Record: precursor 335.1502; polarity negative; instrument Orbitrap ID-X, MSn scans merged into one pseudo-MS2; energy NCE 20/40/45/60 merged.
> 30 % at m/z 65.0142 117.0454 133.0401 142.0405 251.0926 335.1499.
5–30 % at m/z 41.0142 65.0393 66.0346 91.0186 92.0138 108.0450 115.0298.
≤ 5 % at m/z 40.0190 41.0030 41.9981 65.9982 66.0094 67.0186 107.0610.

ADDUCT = [M-H]-
NEUTRAL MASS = 336.1586
FORMULA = C19H20N4O2
SMILES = C1COC(CNc2nc(Nc3cccc(O)c3)nc3ccccc23)C1
NAME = GNF-Pf-2034
